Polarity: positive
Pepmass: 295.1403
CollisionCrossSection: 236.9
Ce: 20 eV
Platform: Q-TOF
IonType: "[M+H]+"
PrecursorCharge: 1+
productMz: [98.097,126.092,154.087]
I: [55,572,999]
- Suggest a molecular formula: C13H18N4O4
- Elemental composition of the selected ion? C13H19N4O4+
- What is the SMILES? O=C(O)Cn1ccc(NC(=O)CN2CCCCCC2=O)n1
- Name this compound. 2-{3-[2-(2-oxoazepan-1-yl)acetamido]-1H-pyrazol-1-yl}acetic acid
